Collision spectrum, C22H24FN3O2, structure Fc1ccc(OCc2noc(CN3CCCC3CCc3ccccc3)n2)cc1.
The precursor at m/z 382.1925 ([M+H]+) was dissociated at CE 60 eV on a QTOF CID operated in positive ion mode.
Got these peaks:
strong (>30%): 84.081
medium (5-30%): 91.055 82.065
weak (<5%): 117.070 95.030
